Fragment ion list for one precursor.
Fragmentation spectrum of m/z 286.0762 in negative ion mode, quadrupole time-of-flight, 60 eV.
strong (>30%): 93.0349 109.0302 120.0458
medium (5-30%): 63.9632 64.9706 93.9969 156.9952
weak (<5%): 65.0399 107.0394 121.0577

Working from [M-H]-: M = 286.0762 + 1.0073 = 287.0835 Da.
Neutral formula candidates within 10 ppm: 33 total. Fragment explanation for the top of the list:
C12H17NO5S +2.6 ppm, 100%
C10H14FN5O2S -6.1 ppm, 100%
C11H18N3O2PS -7.9 ppm, 97%
Rather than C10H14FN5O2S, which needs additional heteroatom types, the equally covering C12H17NO5S is selected (+2.6 ppm, RDBE 5).
MS2 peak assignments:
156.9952 C6H5O3S-, loss of C6H11NO2
93.9969 CH4NO2S-, loss of C11H12O3
93.0349 C6H5O-, loss of C6H11NO4S
64.9706 HO2S-, loss of C12H15NO3
63.9632 O2S-, loss of C12H16NO3
Bond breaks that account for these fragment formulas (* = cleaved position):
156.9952 *Oc1cccc(S(*)(=O)=O)c1
93.9969 *N(C)S(*)(=O)=O
93.0349 *Oc1cccc(*)c1
ID: CCOc1cccc(S(=O)(=O)N(C)CCC(=O)O)c1  FORMULA: C12H17NO5S
